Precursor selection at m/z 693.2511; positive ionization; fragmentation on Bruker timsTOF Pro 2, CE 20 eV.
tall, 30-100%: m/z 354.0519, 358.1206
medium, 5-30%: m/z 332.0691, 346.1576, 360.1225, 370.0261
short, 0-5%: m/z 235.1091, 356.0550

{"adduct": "[2M+Na]+", "formula": "C16H21N3O3S", "precursor_ion": "C32H42N6NaO6S2+", "rdbe": "8", "smiles": "N#Cc1cccc(CS(=O)(=O)NCCCN2CCCCC2=O)c1"}
